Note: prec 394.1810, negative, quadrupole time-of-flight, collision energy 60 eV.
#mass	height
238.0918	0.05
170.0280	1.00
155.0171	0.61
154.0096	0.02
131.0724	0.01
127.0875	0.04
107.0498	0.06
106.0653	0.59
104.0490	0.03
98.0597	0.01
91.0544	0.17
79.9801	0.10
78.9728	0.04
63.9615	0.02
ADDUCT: [M-H]-
FORMULA: C19H29N3O4S
SMILES: Cc1ccc(S(=O)(=O)NC(CC(C)C)C(=O)NC2CCCCNC2=O)cc1
NAME: 4-methyl-2-(4-methylbenzenesulfonamido)-N-(2-oxoazepan-3-yl)pentanamide
